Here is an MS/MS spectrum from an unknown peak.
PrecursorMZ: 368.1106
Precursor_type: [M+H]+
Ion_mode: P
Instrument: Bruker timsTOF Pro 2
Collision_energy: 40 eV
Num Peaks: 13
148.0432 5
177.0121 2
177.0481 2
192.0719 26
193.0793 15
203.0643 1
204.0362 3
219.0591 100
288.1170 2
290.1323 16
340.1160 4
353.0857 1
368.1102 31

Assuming [M+H]+, subtracting the adduct gives 368.1106 - 1.0073 = 367.1033 Da for the neutral.
112 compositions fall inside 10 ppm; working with C16H21N3O3S2 (+2.4 ppm; RDBE 8).
Diagnostic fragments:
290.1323 C15H20N3OS+, loss of CH2O2S
219.0591 C11H11N2OS+, loss of C5H11NO2S
193.0793 C10H13N2S+, loss of C6H9NO3S
192.0719 C10H12N2S+, loss of C6H10NO3S
148.0432 C5H10NO2S+, loss of C11H12N2OS
Substructure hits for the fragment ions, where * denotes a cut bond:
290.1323 *N1CCCC1C(=O)Nc1ccc2nc(C(C)C)sc2c1
219.0591 *C(=O)Nc1ccc2nc(C(C)C)sc2c1
193.0793 *Nc1ccc2nc(C(C)C)sc2c1
192.0719 *Nc1ccc2nc(C(C)C)sc2c1
Pretty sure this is CC(C)c1nc2ccc(NC(=O)C3CCCN3S(C)(=O)=O)cc2s1 - formula checks out as C16H21N3O3S2.
